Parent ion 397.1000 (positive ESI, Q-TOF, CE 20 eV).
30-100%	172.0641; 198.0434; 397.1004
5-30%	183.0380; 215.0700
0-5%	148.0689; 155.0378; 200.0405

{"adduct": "[M+H]+", "formula": "C18H19Cl2FN4O", "fragments": "215.0700 C8H12ClN4O+, 198.0434 C8H9ClN3O+, 172.0641 C7H11ClN3+", "groups": "urea, benzene ring, pyrrolidine, pyrazole, aryl fluoride, aryl chloride", "smiles": "O=C(NCC1(c2ccc(F)cc2Cl)CC1)N1CCC(n2cc(Cl)cn2)C1", "name": "3-(4-chloro-1H-pyrazol-1-yl)-N-{[1-(2-chloro-4-fluorophenyl)cyclopropyl]methyl}pyrrolidine-1-carboxamide"}
